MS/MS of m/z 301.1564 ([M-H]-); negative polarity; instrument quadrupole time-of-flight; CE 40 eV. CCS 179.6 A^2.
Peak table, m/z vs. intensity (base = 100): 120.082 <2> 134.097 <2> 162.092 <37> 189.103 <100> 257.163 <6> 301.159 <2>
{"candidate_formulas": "C17H22N2O3 (+2.1 ppm), C15H24F2N2S (+2.8 ppm), C15H27O4P (-3.4 ppm); 21 CHNOPSFCl formulas within 10 ppm", "formula": "C17H22N2O3", "rdbe": "8", "smiles": "CC(C)c1cccc(C(=O)NC2CC3CC(C(=O)O)CC32)n1"}
